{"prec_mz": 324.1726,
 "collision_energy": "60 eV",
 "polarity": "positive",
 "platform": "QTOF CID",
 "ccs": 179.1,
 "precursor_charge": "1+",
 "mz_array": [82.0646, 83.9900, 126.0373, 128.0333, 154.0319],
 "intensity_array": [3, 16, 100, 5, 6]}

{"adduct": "[M+H]+", "formula": "C16H25N3O2S", "name": "4-[4-methyl-1-(2-propyl-1,3-thiazole-5-carbonyl)pyrrolidin-3-yl]morpholine", "smiles": "CCCc1ncc(C(=O)N2CC(C)C(N3CCOCC3)C2)s1"}
